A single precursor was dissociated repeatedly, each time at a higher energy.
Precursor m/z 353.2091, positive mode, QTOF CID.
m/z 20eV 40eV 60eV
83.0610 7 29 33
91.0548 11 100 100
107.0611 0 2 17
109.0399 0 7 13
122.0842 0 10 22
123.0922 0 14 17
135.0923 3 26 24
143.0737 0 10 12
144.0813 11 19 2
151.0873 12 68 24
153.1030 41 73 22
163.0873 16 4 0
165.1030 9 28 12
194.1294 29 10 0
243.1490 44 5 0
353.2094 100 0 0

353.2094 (C19H25N6O+) rules the low-energy spectrum, and 91.0548 (C7H7+) rules the high-energy one.
Adduct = [M+H]+
Fragments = 194.1294 C10H16N3O+; 165.1030 C9H13N2O+; 163.0873 C9H11N2O+; 153.1030 C8H13N2O+; 151.0873 C8H11N2O+; 135.0923 C8H11N2+; 123.0922 C7H11N2+; 122.0842 C7H10N2+
Formula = C19H24N6O
Smiles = c1cccc(Cn2nncc2CNCC2CCOC2c2nccn2C)c1
